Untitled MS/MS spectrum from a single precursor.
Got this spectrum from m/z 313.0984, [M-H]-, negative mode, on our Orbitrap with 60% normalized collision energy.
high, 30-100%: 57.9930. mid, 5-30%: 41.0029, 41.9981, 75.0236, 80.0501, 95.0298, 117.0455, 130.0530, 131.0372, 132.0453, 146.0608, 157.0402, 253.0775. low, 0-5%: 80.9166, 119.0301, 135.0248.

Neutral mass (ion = [M-H]-): 313.0984 + 1.0073 = 314.1057 Da.
28 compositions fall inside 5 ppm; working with C17H15FN2O3 (-3.2 ppm; RDBE 11).
MS2 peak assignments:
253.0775 C15H10FN2O-, loss of C2H4O2
95.0298 C6H4F-, loss of C11H10N2O3
75.0236 C6H3-, loss of C11H11FN2O3
57.9930 CNO2-, loss of C16H14FNO
41.9981 CNO-, loss of C16H14FNO2; cyanate
Substructure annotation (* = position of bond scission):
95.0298 *c1cccc(F)c1
75.0236 *c1cccc(*)c1
57.9930 *C(=O)NO
Output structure Cn1cc(C=CC(=O)c2cccc(F)c2)cc1C=CC(=O)NO, formula C17H15FN2O3.
